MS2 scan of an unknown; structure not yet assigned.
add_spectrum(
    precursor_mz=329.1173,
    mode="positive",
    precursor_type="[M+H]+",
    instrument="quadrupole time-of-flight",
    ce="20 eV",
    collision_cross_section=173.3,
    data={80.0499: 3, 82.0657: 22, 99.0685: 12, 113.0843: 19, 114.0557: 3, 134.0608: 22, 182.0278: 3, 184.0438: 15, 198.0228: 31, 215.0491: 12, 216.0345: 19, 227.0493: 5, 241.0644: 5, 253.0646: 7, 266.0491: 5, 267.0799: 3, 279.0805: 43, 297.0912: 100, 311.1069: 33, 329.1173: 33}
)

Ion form [M+H]+; neutral M computed as 329.1173 - 1.0073 = 328.1100.
Tolerance 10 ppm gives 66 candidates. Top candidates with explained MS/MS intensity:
C15H22ClN2O2P -2.2 ppm, 95%
C14H20N2O5S +2.2 ppm, 100%
C16H17N4O2P +3.4 ppm, 100%
No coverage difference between C14H20N2O5S and C16H17N4O2P was observed; formula = C14H20N2O5S (+2.2 ppm, RDBE 6).
The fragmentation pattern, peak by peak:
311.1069 C14H19N2O4S+, loss of water (H2O)
297.0912 C13H17N2O4S+, loss of methanol (CH4O)
279.0805 C13H15N2O3S+, loss of CH6O2
198.0228 C8H8NO3S+, loss of C6H13NO2
184.0438 C8H10NO2S+, loss of C6H11NO3
134.0608 C8H8NO+, loss of C6H13NO4S
113.0843 C6H11NO+, loss of C8H10NO4S
99.0685 C5H9NO+, loss of C9H12NO4S
82.0657 C5H8N+, loss of C9H13NO5S
Rough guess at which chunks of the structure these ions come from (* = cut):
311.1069 *CC1CC(OC)CN1S(=O)(=O)c1ccc(C(=O)NC)cc1
279.0805 *CC1CC(*)CN1S(=O)(=O)c1ccc(C(=O)NC)cc1
198.0228 *S(=O)(=O)c1ccc(C(=O)NC)cc1
134.0608 *c1ccc(C(=O)NC)cc1
Taken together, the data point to 4-{[(2S,4R)-2-(hydroxymethyl)-4-methoxypyrrolidin-1-yl]sulfonyl}-N-methylbenzamide (C14H20N2O5S; CNC(=O)c1ccc(S(=O)(=O)N2CC(OC)CC2CO)cc1).
